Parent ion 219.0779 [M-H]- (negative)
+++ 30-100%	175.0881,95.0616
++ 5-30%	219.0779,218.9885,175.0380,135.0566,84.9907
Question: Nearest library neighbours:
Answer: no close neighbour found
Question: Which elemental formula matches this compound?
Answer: C11H12N2O3
Question: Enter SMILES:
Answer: Cc1cc(C)n(Cc2ccc(C(=O)O)o2)n1
Question: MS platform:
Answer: Orbitrap ID-X
Question: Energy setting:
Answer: NCE 15
